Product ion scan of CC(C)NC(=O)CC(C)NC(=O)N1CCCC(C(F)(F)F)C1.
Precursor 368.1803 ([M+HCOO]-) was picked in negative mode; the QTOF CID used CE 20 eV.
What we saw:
+++ (30-100%): 322.1752 [C14H23F3N3O2-]	302.1701. ++ (5-30%): 169.0986 [C8H13N2O2-].
